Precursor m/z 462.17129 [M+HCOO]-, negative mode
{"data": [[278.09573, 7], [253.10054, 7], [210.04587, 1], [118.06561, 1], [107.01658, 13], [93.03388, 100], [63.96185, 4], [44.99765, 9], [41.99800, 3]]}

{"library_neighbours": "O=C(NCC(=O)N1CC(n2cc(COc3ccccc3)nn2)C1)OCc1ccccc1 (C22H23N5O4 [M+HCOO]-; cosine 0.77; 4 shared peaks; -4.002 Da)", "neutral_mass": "417.1722", "candidate_formulas": "C15H26F3N3O7 (+1.9 ppm), C21H27N3O4S (+2.1 ppm), C11H25F6N7OS (-3.5 ppm), C24H23F4NO (+3.6 ppm), C16H28ClN7O2S (+4.1 ppm); 64 CHNOPSFCl formulas within 5 ppm", "formula": "C21H27N3O4S", "fragments": "278.09573 C13H16N3O2S-; 253.10054 C12H17N2O2S-; 107.01658 C3H7O2S-; 63.96185 O2S-", "groups": "sulfonamide, urea, benzene ring", "smiles": "CCCS(=O)(=O)N1CCc2ccc(NC(=O)NCCOc3ccccc3)cc2C1", "instrument": "Orbitrap ID-X", "collision_energy": "NCE 60%"}
